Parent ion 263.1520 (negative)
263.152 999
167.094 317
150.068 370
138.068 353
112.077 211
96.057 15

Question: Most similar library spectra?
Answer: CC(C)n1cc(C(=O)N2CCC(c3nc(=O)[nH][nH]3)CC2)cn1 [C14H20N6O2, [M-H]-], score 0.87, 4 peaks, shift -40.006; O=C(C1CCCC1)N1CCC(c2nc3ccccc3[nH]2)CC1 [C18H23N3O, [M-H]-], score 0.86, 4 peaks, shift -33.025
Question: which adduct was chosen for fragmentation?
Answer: [M-H]-
Question: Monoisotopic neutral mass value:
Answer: 264.1586
Question: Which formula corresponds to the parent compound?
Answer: C13H20N4O2
Question: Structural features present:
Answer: amide; pyrazole
Question: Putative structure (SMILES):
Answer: C1CCCC1C(=O)NCCC(=O)Nc1cnn(C)c1
Question: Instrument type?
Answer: Bruker timsTOF Pro 2
Question: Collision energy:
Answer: 20 eV
Question: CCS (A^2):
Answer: 169.5
